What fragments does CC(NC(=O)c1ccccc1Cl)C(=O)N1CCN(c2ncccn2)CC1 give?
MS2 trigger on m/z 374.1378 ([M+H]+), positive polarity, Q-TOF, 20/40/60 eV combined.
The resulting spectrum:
80.049; 2
95.061; 2
111.000; 10
122.072; 58
138.995; 79
148.087; 4
165.114; 100
182.037; 15
210.032; 11
Collision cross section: 177.9
